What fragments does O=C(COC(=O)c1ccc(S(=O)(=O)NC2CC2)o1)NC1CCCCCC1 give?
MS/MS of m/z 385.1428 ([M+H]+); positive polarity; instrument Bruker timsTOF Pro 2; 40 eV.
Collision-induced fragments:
{"mz_values": [94.065,95.013,95.049,97.101,111.008,122.060,150.056,214.017,216.015], "intensity_values": [16.5,3.0,2.4,3.6,3.0,9.3,13.0,100.0,6.3], "assignment": ["C6H8N+","C5H3O2+","C6H7O+","C7H13+","C5H3O3+","C7H8NO+","C8H8NO2+","C8H8NO4S+",""]}
Collision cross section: 200.4
